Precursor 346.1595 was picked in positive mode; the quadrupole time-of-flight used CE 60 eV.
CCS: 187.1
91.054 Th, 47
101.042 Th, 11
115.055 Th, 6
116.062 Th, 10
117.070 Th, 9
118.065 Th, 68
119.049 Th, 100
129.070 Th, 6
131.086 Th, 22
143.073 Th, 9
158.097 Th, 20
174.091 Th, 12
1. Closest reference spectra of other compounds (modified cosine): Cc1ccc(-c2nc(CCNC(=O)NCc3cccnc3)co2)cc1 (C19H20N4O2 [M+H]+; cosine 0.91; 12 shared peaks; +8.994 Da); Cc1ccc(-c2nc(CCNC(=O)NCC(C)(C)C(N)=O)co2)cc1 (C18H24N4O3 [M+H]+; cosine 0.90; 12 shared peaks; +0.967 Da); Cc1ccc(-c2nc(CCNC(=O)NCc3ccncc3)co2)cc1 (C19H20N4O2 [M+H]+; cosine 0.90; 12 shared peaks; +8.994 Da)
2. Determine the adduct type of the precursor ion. [M+H]+
3. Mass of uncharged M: 345.1511
4. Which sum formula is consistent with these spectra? C18H23N3O2S
5. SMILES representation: Cc1ccc(-c2nc(CCNC(=O)NC3CCSCC3)co2)cc1
6. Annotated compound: 3-{2-[2-(4-methylphenyl)-1,3-oxazol-4-yl]ethyl}-1-(thian-4-yl)urea
